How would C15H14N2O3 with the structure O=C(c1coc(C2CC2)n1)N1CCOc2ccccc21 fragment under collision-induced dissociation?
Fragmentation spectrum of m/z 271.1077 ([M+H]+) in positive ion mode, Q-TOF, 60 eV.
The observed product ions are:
77.0388  0.09 (C6H5+)
78.0343  0.21 (C5H4N+)
79.0547  0.08 (C6H7+)
80.0500  0.70 (C5H6N+)
92.0498  0.11 (C6H6N+)
106.0293  0.12 (C6H4NO+)
106.0660  0.20 (C7H8N+)
108.0452  1.00 (C6H6NO+)
120.0452  0.31 (C7H6NO+)
134.0612  0.25 (C8H8NO+)
136.0401  0.49 (C7H6NO2+)
